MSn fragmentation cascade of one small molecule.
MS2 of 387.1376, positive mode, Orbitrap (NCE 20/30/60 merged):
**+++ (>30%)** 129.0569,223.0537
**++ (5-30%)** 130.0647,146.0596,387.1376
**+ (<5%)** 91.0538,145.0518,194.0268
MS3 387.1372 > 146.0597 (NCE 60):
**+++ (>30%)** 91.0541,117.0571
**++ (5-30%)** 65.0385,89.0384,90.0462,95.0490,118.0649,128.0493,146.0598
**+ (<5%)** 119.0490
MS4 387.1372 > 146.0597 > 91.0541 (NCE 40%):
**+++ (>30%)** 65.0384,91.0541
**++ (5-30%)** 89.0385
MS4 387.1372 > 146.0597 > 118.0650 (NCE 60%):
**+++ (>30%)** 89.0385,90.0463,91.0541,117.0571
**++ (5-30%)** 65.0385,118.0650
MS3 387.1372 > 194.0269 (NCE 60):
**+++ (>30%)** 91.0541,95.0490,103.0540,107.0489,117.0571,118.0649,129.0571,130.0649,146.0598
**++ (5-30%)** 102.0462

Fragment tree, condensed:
C20H23N2O4S+ -(C11H15NO3S)-> C9H8NO+ -(C2HNO)-> C7H7+
C20H23N2O4S+ -(C11H15NO3S)-> C9H8NO+ -(CO)-> C8H8N+
C20H23N2O4S+ -(C11H15NO2)-> C9H8NO2S+
1. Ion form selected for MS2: [M+H]+
2. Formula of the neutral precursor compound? C20H22N2O4S
3. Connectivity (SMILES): CCOc1ccc(C(CO)N(C)S(=O)(=O)c2cccc3cnccc23)cc1
